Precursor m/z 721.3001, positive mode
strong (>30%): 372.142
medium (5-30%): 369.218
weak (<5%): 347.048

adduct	[2M+Na]+
formula	C19H19N5O2
fragments	372.142 C19H19N5NaO2+
instrument	Bruker timsTOF Pro 2
collision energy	20 eV
ccs	262.7
